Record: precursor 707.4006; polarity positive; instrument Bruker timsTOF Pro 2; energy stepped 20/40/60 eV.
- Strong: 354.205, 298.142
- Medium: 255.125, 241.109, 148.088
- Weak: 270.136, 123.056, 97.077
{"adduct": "[2M+H]+", "formula": "C18H23N7O", "smiles": "CCc1c(C(=O)Nc2cccc(-c3nnnn3C)c2)cnn1C(C)(C)C"}
